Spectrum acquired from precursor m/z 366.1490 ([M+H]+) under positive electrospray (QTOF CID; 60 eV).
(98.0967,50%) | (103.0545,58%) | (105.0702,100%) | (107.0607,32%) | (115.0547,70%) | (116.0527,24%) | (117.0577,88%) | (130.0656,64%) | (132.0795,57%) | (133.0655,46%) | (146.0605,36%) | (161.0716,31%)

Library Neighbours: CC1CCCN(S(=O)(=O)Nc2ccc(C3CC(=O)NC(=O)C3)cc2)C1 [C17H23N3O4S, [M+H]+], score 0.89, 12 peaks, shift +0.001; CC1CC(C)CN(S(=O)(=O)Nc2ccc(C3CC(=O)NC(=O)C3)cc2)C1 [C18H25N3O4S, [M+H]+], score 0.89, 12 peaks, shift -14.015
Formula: C17H23N3O4S
Fragments: 117.0577 C8H7N+; 115.0547 C9H7+; 105.0702 C8H9+
Groups: imide, aniline nitrogen, sulfonamide, benzene ring, piperidine
Smiles: CC1CCN(S(=O)(=O)Nc2ccc(C3CC(=O)NC(=O)C3)cc2)CC1
